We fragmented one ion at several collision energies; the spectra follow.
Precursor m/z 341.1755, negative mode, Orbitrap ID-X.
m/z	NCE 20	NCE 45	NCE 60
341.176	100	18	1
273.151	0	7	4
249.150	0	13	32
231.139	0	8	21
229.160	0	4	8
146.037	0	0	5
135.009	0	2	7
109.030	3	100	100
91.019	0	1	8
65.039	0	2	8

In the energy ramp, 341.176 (C21H25O4-) starts as the base peak and 109.030 (C6H5O2-) ends as it.
Question: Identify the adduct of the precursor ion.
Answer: [M-H]-
Question: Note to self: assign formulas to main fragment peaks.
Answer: 249.150 C15H21O3-; 231.139 C15H19O2-; 109.030 C6H5O2-
Question: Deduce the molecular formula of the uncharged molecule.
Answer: C21H26O4
Question: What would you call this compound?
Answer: Malabaricone B
Question: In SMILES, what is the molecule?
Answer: O=C(CCCCCCCCc1ccc(O)cc1)c1c(O)cccc1O
Question: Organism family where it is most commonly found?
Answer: Myristicaceae
